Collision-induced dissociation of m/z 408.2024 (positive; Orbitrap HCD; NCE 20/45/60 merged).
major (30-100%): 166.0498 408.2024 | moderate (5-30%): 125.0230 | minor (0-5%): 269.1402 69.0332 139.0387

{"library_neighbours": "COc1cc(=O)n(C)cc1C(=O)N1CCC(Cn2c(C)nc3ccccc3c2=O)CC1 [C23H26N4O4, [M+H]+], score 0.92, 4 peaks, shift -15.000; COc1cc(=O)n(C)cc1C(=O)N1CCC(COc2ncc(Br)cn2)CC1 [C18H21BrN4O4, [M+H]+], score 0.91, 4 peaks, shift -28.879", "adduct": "[M+H]+", "formula": "C22H25N5O3", "smiles": "COc1cc(=O)n(C)cc1C(=O)N1CC2CN(c3nc4ccccc4n3C)CC2C1"}
